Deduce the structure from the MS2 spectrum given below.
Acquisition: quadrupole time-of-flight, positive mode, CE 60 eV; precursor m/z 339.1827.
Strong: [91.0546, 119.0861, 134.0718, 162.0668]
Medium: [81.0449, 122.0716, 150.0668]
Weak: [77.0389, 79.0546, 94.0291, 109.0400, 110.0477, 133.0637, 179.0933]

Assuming [M+H]+, what neutral mass results? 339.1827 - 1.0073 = 338.1754 Da.
Mass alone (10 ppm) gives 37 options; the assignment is C19H22N4O2, error +3.4 ppm, RDBE 11.
Going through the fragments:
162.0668 C8H8N3O+, loss of C11H15NO
150.0668 C7H8N3O+, loss of C12H15NO
134.0718 C7H8N3+, loss of C12H15NO2
122.0716 C6H8N3+, loss of C13H15NO2
119.0861 C9H11+, loss of C10H12N4O2
81.0449 C4H5N2+, loss of C15H18N2O2
79.0546 C6H7+, loss of C13H16N4O2
For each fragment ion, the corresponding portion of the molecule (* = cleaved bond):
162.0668 *CCc1nnc(-c2ccco2)[nH]1
150.0668 *Cc1nnc(-c2ccco2)[nH]1
119.0861 *C(C)(C)c1ccccc1
79.0546 *c1ccccc1
Annotation: CC(C)(CC(=O)NCCc1nnc(-c2ccco2)[nH]1)c1ccccc1, C19H22N4O2
